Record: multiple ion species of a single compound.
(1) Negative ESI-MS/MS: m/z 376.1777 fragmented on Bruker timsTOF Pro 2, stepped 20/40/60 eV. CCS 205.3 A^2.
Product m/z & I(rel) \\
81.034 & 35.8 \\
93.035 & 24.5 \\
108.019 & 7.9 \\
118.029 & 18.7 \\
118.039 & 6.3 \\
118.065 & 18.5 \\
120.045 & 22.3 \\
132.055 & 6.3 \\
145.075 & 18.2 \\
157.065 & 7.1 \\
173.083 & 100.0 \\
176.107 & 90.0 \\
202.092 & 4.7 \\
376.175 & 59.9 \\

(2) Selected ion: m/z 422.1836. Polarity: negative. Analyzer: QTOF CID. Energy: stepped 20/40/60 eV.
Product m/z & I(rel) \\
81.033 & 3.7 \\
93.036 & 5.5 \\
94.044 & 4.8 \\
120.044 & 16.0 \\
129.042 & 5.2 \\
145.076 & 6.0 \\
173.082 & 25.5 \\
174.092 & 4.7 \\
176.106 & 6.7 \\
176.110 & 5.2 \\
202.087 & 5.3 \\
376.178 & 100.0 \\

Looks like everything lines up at 377.1850 from 376.1777 as [M-H]-, 377.1854 from 422.1836 as [M+HCOO]- neutral.
- what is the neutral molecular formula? C21H23N5O2
- What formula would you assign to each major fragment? from the [M-H]- precursor, 176.107 C11H14NO-; 173.083 C9H9N4-; 120.045 C7H6NO-; 93.035 C6H5O-; 81.034 C5H5O-
- Please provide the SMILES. CC1(C)CC(NC(=O)Nc2ccn(Cc3ccncc3)n2)c2ccccc2O1
